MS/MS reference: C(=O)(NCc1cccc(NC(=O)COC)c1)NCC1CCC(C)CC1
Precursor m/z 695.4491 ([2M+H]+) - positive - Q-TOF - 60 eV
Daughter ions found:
128.1443   100%
178.0869   87%
111.1178   43%
69.0701   17%
195.1142   11%
150.0914   8%
